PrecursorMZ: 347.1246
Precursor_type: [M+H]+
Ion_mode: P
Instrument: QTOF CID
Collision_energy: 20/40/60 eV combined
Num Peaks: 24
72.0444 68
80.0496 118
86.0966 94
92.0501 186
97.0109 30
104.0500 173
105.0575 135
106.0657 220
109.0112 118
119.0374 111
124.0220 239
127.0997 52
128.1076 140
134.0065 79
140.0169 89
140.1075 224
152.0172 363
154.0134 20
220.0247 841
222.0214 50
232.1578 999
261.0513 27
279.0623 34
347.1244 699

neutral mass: 346.1163
precursor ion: C15H21F2N2O3S+
fragments: 220.0247 C8H8F2NO2S+; 140.1075 C8H14NO+; 124.0220 C6H6NS+; 106.0657 C7H8N+; 104.0500 C7H6N+
formula: C15H20F2N2O3S
rdbe: 6
groups: amide, aniline nitrogen, benzene ring
smiles: O=C(CCNc1ccccc1S(=O)(=O)C(F)F)NC1CCCC1
name: N-cyclopentyl-3-[(2-difluoromethanesulfonylphenyl)amino]propanamide
